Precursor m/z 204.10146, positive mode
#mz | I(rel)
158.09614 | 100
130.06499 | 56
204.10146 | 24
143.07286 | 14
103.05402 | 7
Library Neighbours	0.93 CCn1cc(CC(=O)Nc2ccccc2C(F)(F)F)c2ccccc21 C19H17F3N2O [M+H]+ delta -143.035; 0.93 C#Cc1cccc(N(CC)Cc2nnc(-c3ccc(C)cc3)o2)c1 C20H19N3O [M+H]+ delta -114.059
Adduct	[M+H]+
Formula	C12H13NO2
Fragments	158.09614 C11H12N+, 143.07286 C10H9N+, 130.06499 C9H8N+
Diagnostic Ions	130.06499 = indolylmethyl (quinolinium)
Smiles	CCn1cc(CC(=O)O)c2ccccc21
Name	2-(1-ethyl-1H-indol-3-yl)acetic acid
Instrument	Orbitrap ID-X
Collision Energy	NCE 20/30/60 merged
